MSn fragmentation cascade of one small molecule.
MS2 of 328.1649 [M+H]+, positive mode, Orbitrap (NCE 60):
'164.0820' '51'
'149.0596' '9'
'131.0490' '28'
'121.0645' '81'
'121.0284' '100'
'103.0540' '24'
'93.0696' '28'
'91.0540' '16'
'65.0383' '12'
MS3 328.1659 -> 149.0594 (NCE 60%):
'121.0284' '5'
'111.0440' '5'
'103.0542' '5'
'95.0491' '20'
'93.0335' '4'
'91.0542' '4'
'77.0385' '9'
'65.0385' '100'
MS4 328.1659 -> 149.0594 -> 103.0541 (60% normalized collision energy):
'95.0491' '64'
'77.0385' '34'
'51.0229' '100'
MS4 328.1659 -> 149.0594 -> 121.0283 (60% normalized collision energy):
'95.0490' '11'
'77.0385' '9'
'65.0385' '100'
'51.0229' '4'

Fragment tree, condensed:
C18H22N3O3+ -(C9H13N3O)-> C9H9O2+ -(CH2O2)-> C8H7+
C18H22N3O3+ -(C9H13N3O)-> C9H9O2+ -(C2H4)-> C7H5O2+
- Provide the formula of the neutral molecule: C18H21N3O3
- Write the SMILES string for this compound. CCOc1ccccc1C(=O)N1CCN(C)c2nc(OC)ccc21
